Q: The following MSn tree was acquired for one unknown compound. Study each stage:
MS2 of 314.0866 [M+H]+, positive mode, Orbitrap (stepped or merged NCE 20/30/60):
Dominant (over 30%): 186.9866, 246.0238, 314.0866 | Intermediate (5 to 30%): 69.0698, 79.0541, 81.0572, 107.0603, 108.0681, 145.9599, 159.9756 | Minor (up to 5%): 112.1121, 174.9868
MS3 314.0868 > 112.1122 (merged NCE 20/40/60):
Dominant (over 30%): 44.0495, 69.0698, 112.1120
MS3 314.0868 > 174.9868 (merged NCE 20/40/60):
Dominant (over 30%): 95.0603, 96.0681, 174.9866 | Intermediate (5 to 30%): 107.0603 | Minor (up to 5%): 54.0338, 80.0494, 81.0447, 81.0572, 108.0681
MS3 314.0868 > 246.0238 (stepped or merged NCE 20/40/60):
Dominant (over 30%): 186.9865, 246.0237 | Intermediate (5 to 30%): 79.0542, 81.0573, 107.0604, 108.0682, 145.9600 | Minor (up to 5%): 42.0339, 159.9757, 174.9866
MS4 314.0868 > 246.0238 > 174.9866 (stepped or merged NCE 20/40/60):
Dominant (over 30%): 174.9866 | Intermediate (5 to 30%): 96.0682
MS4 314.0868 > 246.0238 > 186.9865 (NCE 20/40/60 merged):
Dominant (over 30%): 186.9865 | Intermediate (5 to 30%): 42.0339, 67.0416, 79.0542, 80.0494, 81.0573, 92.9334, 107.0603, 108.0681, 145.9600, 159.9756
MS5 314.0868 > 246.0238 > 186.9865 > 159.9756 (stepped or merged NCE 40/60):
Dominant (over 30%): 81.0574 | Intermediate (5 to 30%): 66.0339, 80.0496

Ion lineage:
C13H21BrN3O+ -(C6H7BrN2O)-> C7H14N+
C13H21BrN3O+ -(C8H13NO)-> C5H8BrN2+
C13H21BrN3O+ -(C5H8)-> C8H13BrN3O+ -(C3H5NO)-> C5H8BrN2+
C13H21BrN3O+ -(C5H8)-> C8H13BrN3O+ -(C2H5NO)-> C6H8BrN2+ -(CHN)-> C5H7BrN+
formula	C13H20BrN3O
smiles	Cc1nn(CC(=O)N(C)C2CCCC2)c(C)c1Br
